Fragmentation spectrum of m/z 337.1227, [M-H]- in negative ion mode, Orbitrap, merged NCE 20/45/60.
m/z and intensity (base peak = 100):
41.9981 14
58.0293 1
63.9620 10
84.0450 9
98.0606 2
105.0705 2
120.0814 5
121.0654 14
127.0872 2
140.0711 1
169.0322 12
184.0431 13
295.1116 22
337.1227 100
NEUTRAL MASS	338.1300
FRAGMENTS	295.1116 C14H19N2O3S-; 184.0431 C8H10NO2S-; 41.9981 CNO-
DIAGNOSTIC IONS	41.9981 = cyanate
FORMULA	C16H22N2O4S
SMILES	CC(=O)N1CCCC(C(=O)NS(=O)(=O)c2ccc(C)c(C)c2)C1
